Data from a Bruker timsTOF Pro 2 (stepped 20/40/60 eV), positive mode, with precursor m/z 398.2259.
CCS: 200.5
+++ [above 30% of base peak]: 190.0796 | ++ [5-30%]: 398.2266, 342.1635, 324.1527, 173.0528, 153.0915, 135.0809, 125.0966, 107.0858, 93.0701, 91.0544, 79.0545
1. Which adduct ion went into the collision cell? [M+H]+
2. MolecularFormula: C20H29F2N3O3
3. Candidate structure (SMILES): CC(C)(C)OC1CC(CC(=O)NC2(c3noc(C(F)F)n3)CCC2)C12CCC2
